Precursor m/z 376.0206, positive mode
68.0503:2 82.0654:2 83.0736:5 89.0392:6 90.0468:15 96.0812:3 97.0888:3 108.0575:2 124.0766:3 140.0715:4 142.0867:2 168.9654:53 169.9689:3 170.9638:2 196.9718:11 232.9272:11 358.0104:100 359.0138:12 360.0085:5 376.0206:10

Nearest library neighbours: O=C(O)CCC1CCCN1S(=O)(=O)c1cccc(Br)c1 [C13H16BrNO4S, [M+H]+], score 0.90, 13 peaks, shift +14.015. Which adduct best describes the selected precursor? [M+H]+. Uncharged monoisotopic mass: 375.0140. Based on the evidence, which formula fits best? C14H18BrNO4S. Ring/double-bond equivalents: 6. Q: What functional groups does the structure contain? carboxylic acid; sulfonamide; benzene ring; piperidine; aryl bromide. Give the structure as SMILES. C1CCC(CC(=O)O)CN1S(=O)(=O)c1cc(C)ccc1Br. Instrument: Bruker timsTOF Pro 2. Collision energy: 20/40/60 eV combined. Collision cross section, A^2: 168.1.
